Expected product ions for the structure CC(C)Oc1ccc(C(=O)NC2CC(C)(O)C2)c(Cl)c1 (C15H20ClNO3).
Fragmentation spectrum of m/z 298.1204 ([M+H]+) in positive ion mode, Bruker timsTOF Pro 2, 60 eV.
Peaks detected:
# mz,rel. int.
72.984,29
99.000,100
126.995,46
154.990,97
